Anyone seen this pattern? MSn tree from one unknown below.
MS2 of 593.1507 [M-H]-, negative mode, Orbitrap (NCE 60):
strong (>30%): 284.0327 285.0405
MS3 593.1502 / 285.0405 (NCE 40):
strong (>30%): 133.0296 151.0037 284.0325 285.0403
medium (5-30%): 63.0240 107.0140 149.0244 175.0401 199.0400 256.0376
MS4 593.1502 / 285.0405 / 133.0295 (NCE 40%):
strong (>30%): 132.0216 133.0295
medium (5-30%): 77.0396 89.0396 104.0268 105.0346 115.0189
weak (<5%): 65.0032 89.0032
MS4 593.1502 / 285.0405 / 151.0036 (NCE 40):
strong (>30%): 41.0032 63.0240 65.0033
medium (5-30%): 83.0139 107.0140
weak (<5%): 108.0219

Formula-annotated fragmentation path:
C27H29O15-, minus C12H20O9 gives C15H9O6-, minus C7H4O4 gives C8H5O2-
Molecular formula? C27H30O15. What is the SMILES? c1(O)ccc(-c2cc(=O)c3c(O)cc(OC4OC(CO)C(O)C(O)C4OC4OC(C)C(O)C(O)C4O)cc3o2)cc1O. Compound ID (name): Lonicerin.
